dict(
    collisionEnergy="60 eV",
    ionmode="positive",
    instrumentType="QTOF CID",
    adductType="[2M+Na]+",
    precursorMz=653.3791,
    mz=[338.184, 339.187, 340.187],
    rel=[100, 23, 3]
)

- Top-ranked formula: C18H25N3O2
- Fragmentation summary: 338.184 C18H25N3NaO2+
